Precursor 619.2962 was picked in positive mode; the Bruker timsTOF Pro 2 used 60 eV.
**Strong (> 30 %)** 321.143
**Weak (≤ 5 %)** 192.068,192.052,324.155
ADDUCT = [2M+Na]+
FORMULA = C14H22N2O5
PRECURSOR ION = C28H44N4NaO10+
FRAGMENTS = 321.143 C14H22N2NaO5+
SMILES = CN(CC(=O)N1CCCC(C(=O)O)C1)C(=O)C1CCOC1
NAME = 1-{2-[N-methyl-1-(oxolan-3-yl)formamido]acetyl}piperidine-3-carboxylic acid
